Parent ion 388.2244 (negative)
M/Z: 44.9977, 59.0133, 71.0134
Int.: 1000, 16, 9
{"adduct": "[M+HCOO]-", "formula": "C20H29N3O2", "groups": "amide; urea; benzene ring; piperidine", "smiles": "O=C(NCCC(=O)N1CCCCC1)NCC1CCCc2ccccc21", "instrument": "Orbitrap ID-X", "collision_energy": "NCE 60"}
